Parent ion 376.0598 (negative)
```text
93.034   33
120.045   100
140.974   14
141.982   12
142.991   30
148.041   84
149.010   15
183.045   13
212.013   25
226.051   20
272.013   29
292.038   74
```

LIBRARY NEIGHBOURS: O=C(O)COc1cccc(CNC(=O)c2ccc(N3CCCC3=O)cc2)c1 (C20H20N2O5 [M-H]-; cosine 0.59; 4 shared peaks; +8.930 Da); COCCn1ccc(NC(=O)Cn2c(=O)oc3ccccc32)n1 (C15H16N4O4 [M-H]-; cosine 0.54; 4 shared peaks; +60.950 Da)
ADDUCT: [M-H]-
NEUTRAL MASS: 377.0666
CANDIDATE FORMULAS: C11H15F4N3O5S (+0.6 ppm), C18H16ClNO6 (+1.2 ppm), C14H17FNO8P (-1.3 ppm), C19H17ClFNO2S (+4.8 ppm), C9H21ClN5O5PS (-5.0 ppm); 153 CHNOPSFCl formulas within 10 ppm
FORMULA: C18H16ClNO6
PRECURSOR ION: C18H15ClNO6-
SMILES: c12c(Cl)cc(C(=O)NCc3cccc(OCC(=O)O)c3)cc1OCCO2
INSTRUMENT: Bruker timsTOF Pro 2
COLLISION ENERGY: 60 eV
CCS: 188.4
